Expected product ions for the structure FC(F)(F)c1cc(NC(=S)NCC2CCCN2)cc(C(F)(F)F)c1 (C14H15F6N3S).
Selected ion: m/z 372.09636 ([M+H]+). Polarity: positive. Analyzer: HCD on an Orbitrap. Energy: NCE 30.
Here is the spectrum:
M/Z, norm. int. [%], Annotation
84.08022, 100, C5H10N+
101.04137, 25, 
101.10671, 86, C5H13N2+
143.06317, 13, C6H11N2S+
355.06879, 3, C14H13F6N2S+
372.09604, 29, C14H16F6N3S+
